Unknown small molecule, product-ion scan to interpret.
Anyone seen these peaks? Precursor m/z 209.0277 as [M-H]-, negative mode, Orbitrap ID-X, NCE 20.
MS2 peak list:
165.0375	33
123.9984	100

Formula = C10H10O3S
Smiles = O=C(O)CC1CSc2ccccc2O1
